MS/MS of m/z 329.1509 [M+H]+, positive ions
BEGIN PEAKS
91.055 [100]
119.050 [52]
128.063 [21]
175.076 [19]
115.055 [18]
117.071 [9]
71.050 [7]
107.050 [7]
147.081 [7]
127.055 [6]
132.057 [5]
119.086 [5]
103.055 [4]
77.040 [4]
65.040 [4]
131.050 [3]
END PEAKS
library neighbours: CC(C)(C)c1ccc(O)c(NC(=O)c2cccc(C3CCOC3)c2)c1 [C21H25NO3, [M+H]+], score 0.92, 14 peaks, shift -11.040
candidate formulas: C14H27F2O2PS (-0.4 ppm), C10H25ClN6O2S (-3.7 ppm), C18H20N2O4 (+4.0 ppm), C14H24F3O3P (+6.4 ppm), C9H19F3N8S (+9.4 ppm); 50 CHNOPSFCl formulas within 10 ppm
formula: C18H20N2O4
precursor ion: C18H21N2O4+
fragments: 175.076 C11H11O2+; 128.063 C10H8+; 119.050 C8H7O+; 117.071 C9H9+; 115.055 C9H7+; 107.050 C7H7O+; 91.055 C7H7+; 71.050 C4H7O+
smiles: O=C1CC(N(C(=O)c2cccc(C3CCOC3)c2)C2CC2)C(=O)N1
name: N-cyclopropyl-N-(2,5-dioxopyrrolidin-3-yl)-3-(oxolan-3-yl)benzamide
instrument: Bruker timsTOF Pro 2
collision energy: 60 eV
ccs: 175.9
